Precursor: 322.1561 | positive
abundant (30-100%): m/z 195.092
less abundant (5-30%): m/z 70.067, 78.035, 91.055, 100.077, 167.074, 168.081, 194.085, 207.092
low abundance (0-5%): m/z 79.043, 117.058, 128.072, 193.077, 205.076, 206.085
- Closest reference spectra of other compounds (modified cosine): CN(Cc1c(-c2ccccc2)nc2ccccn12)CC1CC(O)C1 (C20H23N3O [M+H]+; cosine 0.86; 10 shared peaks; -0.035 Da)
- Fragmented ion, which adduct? [M+H]+
- Formula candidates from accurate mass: C19H19N3O2 (+3.4 ppm), C16H23ClF3N (+5.3 ppm), C15H25ClFNO3 (-5.8 ppm), C14H19F4N3O (+7.5 ppm); 33 CHNOPSFCl formulas within 10 ppm
- What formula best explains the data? C19H19N3O2
- Which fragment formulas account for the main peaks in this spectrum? 207.092 C14H11N2+, 195.092 C13H11N2+, 100.077 C5H10NO+, 78.035 C5H4N+, 70.067 C4H8N+
- Which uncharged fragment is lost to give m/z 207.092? C5H9NO2
- Informative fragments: 70.067 = pyrrolinium (proline/pyrrolidine immonium)
- What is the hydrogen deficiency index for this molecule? 12
- Structure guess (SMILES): O=C(O)C1CCCN1Cc1c(-c2ccccc2)nc2ccccn12
- Instrument: Bruker timsTOF Pro 2
- Collision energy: 60 eV
- CCS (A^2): 174.8
